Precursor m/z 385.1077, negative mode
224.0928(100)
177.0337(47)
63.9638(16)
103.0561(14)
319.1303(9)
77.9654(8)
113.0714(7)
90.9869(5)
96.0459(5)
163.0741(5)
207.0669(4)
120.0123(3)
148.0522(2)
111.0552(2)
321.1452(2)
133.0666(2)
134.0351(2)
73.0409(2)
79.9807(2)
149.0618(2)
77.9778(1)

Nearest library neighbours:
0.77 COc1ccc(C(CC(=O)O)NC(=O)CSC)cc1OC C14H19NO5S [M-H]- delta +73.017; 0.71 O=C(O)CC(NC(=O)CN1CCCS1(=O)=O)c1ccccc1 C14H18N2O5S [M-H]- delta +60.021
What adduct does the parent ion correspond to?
[M-H]-
State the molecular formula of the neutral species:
C16H22N2O7S
Can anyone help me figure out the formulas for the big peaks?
319.1303 C16H19N2O5-, 224.0928 C11H14NO4-, 177.0337 C5H9N2O3S-, 103.0561 C8H7-, 63.9638 O2S-
Which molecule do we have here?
3-(3,4-dimethoxyphenyl)-3-[2-(1,1-dioxo-1lambda6,2-thiazolidin-2-yl)acetamido]propanoic acid
Structure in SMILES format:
COc1ccc(C(CC(=O)O)NC(=O)CN2CCCS2(=O)=O)cc1OC
Instrument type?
Bruker timsTOF Pro 2
CE:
40 eV
Collision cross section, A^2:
189.3
